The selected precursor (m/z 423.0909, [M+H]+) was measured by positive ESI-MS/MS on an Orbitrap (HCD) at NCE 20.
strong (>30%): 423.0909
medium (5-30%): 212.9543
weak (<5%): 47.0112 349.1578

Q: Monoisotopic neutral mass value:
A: 422.0841
Q: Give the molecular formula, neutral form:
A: C19H23BrN2O4
Q: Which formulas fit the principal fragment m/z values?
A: 212.9543 C8H6BrO2+
Q: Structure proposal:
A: COc1ccc(Br)c(C(=O)N2C3CCC2CC2(C3)CN(C)C(=O)CO2)c1
